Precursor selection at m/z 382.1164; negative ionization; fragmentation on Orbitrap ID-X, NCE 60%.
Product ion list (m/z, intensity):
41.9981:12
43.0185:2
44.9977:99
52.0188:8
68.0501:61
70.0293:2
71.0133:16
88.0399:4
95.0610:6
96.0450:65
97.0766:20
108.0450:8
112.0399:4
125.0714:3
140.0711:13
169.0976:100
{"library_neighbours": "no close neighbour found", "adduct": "[M+HCOO]-", "neutral_mass": "337.1193", "formula": "C16H20ClN3O3", "precursor_ion": "C17H21ClN3O5-", "smiles": "CC1OC2(CCN(C(=O)NCc3ccccc3Cl)CC2)NC1=O"}
